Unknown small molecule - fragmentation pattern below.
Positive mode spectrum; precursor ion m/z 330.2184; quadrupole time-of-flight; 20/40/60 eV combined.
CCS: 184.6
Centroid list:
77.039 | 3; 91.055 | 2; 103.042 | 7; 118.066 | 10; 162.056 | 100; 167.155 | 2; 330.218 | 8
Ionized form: [M+H]+. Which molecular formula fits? C19H27N3O2. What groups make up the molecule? tertiary amine, benzene ring, piperazine. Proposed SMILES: CN1CCN(Cc2ccc3c(c2)oc(=O)n3C)C2(CCCCC2)C1.
